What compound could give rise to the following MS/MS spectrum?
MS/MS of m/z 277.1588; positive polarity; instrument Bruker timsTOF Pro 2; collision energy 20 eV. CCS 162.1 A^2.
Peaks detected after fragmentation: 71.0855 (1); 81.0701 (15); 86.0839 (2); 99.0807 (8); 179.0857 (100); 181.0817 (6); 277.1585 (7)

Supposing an [M+H]+ ion, M works out to 277.1588 - 1.0073 = 276.1515 Da.
Taking C12H24N2O3S from the 13 candidates at 10 ppm (+2.8 ppm error, RDBE 2).
What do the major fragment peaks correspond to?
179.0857 C6H15N2O2S+, loss of C6H10O
99.0807 C6H11O+, loss of C6H14N2O2S
81.0701 C6H9+, loss of C6H16N2O3S
Substructure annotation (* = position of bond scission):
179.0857 *N1CCN(S(=O)(=O)CC)CC1
99.0807 *C(=O)CCC(C)C
Candidate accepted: CCS(=O)(=O)N1CCN(C(=O)CCC(C)C)CC1, C12H24N2O3S.
